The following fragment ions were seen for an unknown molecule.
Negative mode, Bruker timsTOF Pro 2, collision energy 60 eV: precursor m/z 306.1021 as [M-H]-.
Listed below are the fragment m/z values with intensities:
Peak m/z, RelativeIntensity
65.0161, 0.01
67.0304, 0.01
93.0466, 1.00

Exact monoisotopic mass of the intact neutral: 307.1088. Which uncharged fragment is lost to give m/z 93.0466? C10H12ClNO2. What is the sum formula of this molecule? C15H18ClN3O2. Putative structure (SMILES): n1[nH]ccc1C(C)NC(=O)c1ccc(OC(C)C)cc1Cl.
